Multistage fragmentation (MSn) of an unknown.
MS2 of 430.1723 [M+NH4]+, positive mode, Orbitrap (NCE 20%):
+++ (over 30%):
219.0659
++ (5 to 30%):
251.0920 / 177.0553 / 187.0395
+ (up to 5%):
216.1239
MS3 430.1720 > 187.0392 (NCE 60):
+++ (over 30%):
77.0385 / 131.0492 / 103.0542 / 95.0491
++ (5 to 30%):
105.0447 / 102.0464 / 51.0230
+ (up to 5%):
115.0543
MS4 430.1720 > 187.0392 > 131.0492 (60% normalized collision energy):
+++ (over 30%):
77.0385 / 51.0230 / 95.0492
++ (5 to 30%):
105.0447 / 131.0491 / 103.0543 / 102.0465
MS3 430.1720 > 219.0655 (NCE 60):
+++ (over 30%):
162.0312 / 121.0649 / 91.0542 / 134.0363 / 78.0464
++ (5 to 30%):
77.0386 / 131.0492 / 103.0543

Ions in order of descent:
C19H28NO10+ -(C8H21NO7)-> C11H7O3+ -(C2O2)-> C9H7O+
C19H28NO10+ -(C7H17NO6)-> C12H11O4+
Formula	C19H24O10
Class	Organic oxygen compounds > Organooxygen compounds > Carbohydrates and carbohydrate conjugates
Smiles	COC(=O)CCc1cc2ccoc2c(OC)c1OC1OC(CO)C(O)C(O)C1O
Name	Cnidioside B methyl ester
